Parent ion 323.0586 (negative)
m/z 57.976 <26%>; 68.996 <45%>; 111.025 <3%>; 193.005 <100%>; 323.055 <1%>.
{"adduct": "[M-H]-", "candidate_formulas": "C16H9FN4O3 (0.0 ppm), C14H11F3N4S (+0.7 ppm), C7H18ClFN4O5S (-3.6 ppm), C11H13ClN8S (-4.2 ppm); 45 CHNOPSFCl formulas within 5 ppm", "formula": "C14H11F3N4S", "fragments": "193.005 C6H4F3N2S-; 68.996 CF3-", "groups": "thioether; benzene ring; imidazole; pyrimidine; trifluoromethyl", "smiles": "Cc1cc(C(F)(F)F)nc(SCc2nc3ccccc3[nH]2)n1", "instrument": "Orbitrap ID-X, MSn scans merged into one pseudo-MS2", "collision_energy": "NCE 20/30/40/60 merged"}
